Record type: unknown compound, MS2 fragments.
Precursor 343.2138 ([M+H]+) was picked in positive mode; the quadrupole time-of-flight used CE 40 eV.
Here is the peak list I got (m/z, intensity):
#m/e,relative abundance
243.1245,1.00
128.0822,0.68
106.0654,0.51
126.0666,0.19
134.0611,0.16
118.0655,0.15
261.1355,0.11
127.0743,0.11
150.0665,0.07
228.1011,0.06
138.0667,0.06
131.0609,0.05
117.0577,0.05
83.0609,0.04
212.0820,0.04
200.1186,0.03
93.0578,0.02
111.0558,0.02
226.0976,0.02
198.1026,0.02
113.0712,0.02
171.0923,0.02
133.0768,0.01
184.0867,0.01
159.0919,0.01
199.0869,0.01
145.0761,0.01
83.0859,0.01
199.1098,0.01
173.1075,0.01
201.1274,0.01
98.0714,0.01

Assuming [M+H]+, what neutral mass results? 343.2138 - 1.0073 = 342.2065 Da.
Exam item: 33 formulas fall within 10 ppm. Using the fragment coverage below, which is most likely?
C16H27FN4O3 -0.6 ppm, 55%
C10H28FN8O2P +2.4 ppm, 64%
C19H26N4O2 +2.8 ppm, 92%
C9H24F2N10O2 +3.9 ppm, 62%
C12H23FN10O +7.3 ppm, 90%
C19H26N4O2 is favoured by the fragmentation data (+2.8 ppm; RDBE 9).
Explained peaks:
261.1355 C13H17N4O2+, loss of C6H10
243.1245 C13H15N4O+, loss of C6H12O
150.0665 C7H8N3O+, loss of C12H19NO
138.0667 C6H8N3O+, loss of C13H19NO
134.0611 C8H8NO+, loss of C11H19N3O
128.0822 C5H10N3O+, loss of C14H17NO
126.0666 C5H8N3O+, loss of C14H19NO
118.0655 C8H8N+, loss of C11H19N3O2
106.0654 C7H8N+, loss of C12H19N3O2
Which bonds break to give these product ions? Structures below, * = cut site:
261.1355 *n1c(=O)c(NC(=O)CCc2ccncc2)c(C)n1C
134.0611 *C(=O)CCc1ccncc1
128.0822 *Nc1c(C)n(C)n(*)c1=O
126.0666 *Nc1c(C)n(C)n(*)c1=O
Solution: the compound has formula C19H26N4O2 and SMILES Cc1c(NC(=O)CCc2ccncc2)c(=O)n(C2CCCCC2)n1C.
